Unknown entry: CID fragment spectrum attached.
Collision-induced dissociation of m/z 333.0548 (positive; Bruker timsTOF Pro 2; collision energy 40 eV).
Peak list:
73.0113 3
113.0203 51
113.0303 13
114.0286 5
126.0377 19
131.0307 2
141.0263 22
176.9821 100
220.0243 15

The [M+H]+ assignment implies a neutral mass of 333.0548 - 1.0073 = 332.0475 Da.
Filtering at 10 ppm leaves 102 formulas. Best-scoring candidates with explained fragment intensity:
C8H18ClN4O4PS +0.1 ppm, 100%
C9H18Cl2N4O3S -0.4 ppm, 100%
C8H9F5N6OS -1.0 ppm, 100%
C10H13ClF4N4S -3.1 ppm, 99%
C13H14F2N2O2S2 +3.2 ppm, 100%
Coverage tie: C13H14F2N2O2S2 and C9H18Cl2N4O3S. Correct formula C13H14F2N2O2S2, mass error +3.2 ppm, RDBE 7.
Taking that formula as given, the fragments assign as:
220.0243 C8H8F2NO2S+, loss of C5H7NS
176.9821 C6H3F2O2S+, loss of C7H12N2S
126.0377 C6H8NS+, loss of C7H7F2NO2S
114.0286 C6H4F2+, loss of C7H11N2O2S2
Thus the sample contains 3,4-difluoro-N-methyl-N-[2-(5-methyl-1,3-thiazol-2-yl)ethyl]benzene-1-sulfonamide (C13H14F2N2O2S2), drawn as c1(F)ccc(S(=O)(=O)N(C)CCc2ncc(C)s2)cc1F.
